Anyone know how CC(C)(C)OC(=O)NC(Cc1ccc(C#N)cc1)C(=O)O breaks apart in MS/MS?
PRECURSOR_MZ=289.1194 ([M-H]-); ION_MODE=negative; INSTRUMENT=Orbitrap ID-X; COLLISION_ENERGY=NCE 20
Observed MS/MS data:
Large (30-100%): 172.039 [C10H6NO2-], 215.045 [C11H7N2O3-]
Medium (5-30%): 128.050 [C9H6N-]
